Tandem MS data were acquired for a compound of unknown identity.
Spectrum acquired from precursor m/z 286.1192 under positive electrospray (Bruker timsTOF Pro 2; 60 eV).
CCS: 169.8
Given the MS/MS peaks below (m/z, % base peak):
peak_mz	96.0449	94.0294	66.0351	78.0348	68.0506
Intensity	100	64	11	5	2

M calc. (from [M+H]+): 286.1192 - 1.0073 = 285.1119 Da
Against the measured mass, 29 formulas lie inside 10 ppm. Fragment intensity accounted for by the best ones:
C8H15N9OS -0.4 ppm, 100%
C15H15N3O3 +2.0 ppm, 100%
C13H12FN7 -6.7 ppm, 100%
Both C15H15N3O3 and C13H12FN7 account for the product ions equally. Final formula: C15H15N3O3 (+2.0 ppm, RDBE 10).
The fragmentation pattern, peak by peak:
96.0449 C5H6NO+, loss of C10H10N2O2
94.0294 C5H4NO+, loss of C10H12N2O2
78.0348 C5H4N+, loss of C10H12N2O3
66.0351 C4H4N+, loss of C11H12N2O3
Give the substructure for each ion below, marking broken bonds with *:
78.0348 *c1ccncc1
66.0351 *C1CCN(*)C1
Confirmed: O=C(c1cccc(=O)[nH]1)N1CCC(Oc2ccncc2)C1 (C15H15N3O3).
